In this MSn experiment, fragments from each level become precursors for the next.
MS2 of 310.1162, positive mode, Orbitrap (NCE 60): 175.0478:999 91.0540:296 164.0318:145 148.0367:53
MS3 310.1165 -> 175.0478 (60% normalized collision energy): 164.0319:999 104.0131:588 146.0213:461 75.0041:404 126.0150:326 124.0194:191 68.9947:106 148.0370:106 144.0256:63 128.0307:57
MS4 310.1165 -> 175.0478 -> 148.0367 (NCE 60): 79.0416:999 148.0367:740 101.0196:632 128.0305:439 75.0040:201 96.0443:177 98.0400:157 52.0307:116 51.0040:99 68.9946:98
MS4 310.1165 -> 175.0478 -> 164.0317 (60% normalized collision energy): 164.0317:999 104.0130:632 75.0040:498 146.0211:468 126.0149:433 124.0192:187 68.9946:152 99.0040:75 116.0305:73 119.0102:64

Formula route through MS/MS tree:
C15H15F3N3O+ -(C8H9NO)-> C7H6F3N2+ -(CHN)-> C6H5F3N+
Q: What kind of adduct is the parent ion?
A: [M+H]+
Q: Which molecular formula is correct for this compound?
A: C15H14F3N3O
Q: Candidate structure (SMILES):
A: O=C(CNc1ccc(C(F)(F)F)cn1)NCc1ccccc1
